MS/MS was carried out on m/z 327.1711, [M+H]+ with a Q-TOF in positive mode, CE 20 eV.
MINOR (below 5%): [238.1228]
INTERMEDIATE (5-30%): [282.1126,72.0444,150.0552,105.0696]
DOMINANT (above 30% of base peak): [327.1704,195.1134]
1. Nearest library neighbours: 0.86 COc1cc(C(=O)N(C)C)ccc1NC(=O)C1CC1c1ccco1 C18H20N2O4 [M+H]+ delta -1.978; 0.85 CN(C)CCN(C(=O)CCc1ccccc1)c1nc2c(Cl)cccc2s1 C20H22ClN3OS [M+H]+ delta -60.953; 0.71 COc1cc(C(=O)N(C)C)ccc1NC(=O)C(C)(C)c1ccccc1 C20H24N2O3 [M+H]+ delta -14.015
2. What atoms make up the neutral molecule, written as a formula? C19H22N2O3
3. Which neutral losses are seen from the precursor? C2H7N (dimethylamine or ethylamine) to 282.1126
4. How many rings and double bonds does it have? 10
5. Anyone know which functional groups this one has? amide, methoxy, benzene ring
6. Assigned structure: c1cc(NC(=O)Cc2ccccc2C)c(OC)cc1C(=O)N(C)C
